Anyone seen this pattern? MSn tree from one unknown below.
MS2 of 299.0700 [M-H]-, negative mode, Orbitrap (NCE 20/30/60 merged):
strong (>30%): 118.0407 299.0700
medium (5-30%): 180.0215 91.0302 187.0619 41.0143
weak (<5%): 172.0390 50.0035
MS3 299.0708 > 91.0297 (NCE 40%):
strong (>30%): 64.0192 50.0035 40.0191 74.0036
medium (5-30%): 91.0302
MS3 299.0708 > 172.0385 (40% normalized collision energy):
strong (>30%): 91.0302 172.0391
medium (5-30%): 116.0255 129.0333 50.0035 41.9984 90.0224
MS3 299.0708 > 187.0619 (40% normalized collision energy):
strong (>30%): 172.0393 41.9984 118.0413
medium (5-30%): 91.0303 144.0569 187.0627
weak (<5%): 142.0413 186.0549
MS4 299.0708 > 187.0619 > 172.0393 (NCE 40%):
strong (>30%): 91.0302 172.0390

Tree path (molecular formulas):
C15H12ClN4O- -(C7H8Cl)-> C8H4N4O-
C15H12ClN4O- -(C6H5Cl)-> C9H7N4O- -(CH3)-> C8H4N4O-
Question: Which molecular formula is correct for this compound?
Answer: C15H13ClN4O
Question: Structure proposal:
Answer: CC(NC(=O)c1ccc(Cl)cc1)c1nnc2ccccn12
